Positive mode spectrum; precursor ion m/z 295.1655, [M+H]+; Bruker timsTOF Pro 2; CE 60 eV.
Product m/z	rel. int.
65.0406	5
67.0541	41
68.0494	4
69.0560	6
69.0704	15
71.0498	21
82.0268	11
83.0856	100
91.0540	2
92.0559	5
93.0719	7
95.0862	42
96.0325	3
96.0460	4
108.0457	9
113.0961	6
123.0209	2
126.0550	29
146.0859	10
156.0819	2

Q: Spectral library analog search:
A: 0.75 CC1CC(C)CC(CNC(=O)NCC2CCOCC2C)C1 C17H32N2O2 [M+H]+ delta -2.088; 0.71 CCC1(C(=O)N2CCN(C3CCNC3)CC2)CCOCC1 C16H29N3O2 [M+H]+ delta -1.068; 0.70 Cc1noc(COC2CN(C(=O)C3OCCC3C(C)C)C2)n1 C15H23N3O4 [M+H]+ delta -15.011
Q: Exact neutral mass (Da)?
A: 294.1580
Q: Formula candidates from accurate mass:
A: C15H22N2O4 (+0.9 ppm), C10H23ClN6O2 (+3.8 ppm), C9H23N6O3P (+4.4 ppm), C13H21F3N2O2 (+9.2 ppm); 21 CHNOPSFCl formulas within 10 ppm
Q: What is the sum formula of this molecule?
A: C15H22N2O4
Q: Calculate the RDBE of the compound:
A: 6
Q: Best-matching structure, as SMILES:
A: CC(C)C1CCOC1C(=O)N1CC(c2cc(CO)on2)C1
